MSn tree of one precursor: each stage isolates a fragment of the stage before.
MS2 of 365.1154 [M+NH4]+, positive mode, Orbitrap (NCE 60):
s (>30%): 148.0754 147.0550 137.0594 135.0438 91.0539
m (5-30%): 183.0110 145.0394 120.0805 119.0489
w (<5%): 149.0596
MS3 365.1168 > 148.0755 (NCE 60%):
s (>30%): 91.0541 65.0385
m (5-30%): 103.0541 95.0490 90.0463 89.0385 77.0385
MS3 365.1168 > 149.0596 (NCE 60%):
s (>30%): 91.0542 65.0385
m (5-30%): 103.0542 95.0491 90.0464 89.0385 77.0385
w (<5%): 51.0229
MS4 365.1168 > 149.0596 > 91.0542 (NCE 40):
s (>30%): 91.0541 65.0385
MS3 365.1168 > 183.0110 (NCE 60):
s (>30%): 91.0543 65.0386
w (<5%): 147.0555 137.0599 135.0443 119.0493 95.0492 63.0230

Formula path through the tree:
C17H21N2O5S+ -(C8H11NO4S)-> C9H10NO+
C17H21N2O5S+ -(C8H12N2O3S)-> C9H9O2+ -(C2H2O2)-> C7H7+
C17H21N2O5S+ -(C9H14N2O2)-> C8H7O3S+
Formula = C17H17NO5S
Smiles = O=C(O)c1cccc(CCNS(=O)(=O)c2ccc3c(c2)CCO3)c1
